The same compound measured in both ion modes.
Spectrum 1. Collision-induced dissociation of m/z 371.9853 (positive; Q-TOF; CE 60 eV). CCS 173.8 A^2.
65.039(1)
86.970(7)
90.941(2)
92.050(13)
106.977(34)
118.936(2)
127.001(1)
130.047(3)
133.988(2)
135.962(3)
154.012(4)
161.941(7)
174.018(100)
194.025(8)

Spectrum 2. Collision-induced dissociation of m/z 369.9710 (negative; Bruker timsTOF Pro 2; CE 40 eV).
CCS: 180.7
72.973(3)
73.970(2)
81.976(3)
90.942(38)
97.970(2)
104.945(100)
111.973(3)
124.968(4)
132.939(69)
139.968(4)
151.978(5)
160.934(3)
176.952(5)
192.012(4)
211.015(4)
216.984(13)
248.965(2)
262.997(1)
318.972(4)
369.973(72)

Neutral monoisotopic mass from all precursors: 370.9780 from 371.9853 as [M+H]+, 370.9783 from 369.9710 as [M-H]-.
- Chemical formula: C11H9ClF3N3O2S2
- Which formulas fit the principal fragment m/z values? from the [M-H]- precursor, 318.972 C10H4F3N3O2S2-, 216.984 C7H6ClN2O2S-, 176.952 C4H2ClN2O2S-, 151.978 C4HF3NS-, 104.945 C2ClNS-
- Enter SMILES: CC(C)(NC(=O)c1snc(O)c1Cl)c1nc(C(F)(F)F)cs1
